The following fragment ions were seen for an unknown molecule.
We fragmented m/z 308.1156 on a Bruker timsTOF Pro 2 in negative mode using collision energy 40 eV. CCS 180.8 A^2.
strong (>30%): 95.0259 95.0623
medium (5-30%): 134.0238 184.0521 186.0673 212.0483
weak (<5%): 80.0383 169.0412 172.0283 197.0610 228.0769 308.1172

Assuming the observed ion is [M-H]-, M is 308.1156 + 1.0073 = 309.1229 Da.
31 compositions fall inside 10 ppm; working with C16H15N5O2 (+1.0 ppm; RDBE 12).
The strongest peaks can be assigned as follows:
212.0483 C11H6N3O2-, loss of C5H8N2
186.0673 C10H8N3O-, loss of C6H6N2O
184.0521 C10H6N3O-, loss of C6H8N2O
95.0623 C5H7N2-, loss of C11H7N3O2
95.0259 C4H3N2O-, loss of C12H11N3O
Fragment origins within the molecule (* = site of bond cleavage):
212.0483 *C(=O)Nc1cccc(Oc2cnccn2)c1
186.0673 *Nc1cccc(Oc2cnccn2)c1
184.0521 *Nc1cccc(Oc2cnccn2)c1
95.0623 *c1cnn(C)c1C
On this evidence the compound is 1,5-dimethyl-N-[3-(pyrazin-2-yloxy)phenyl]-1H-pyrazole-4-carboxamide (C16H15N5O2), SMILES c1ccc(Oc2cnccn2)cc1NC(=O)c1cnn(C)c1C.
